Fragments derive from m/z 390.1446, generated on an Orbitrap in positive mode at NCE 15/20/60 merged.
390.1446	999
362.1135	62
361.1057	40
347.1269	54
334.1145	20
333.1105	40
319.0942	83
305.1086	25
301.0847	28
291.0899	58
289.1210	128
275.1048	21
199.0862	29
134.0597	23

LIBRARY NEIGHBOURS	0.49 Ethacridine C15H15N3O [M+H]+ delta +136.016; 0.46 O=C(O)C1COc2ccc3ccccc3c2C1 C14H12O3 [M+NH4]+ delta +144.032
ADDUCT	[M+H]+
FORMULA	C22H19N3O4
FRAGMENTS	362.1135 C20H16N3O4+; 361.1057 C20H15N3O4+
SMILES	CCOc1ccc(-c2[nH]nc3nc(-c4cccc(OC)c4)cc(C(=O)O)c23)cc1
